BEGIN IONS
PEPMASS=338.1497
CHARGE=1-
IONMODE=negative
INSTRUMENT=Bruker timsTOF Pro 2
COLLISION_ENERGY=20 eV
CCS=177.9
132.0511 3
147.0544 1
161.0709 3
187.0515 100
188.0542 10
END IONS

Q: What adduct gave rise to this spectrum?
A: [M-H]-
Q: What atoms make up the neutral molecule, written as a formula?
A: C19H21N3O3
Q: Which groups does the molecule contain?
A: amide; nitrile; benzene ring; pyridine
Q: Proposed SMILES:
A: C(C(=O)Nc1ccccc1OCCC)n1c(C)cc(C)c(C#N)c1=O
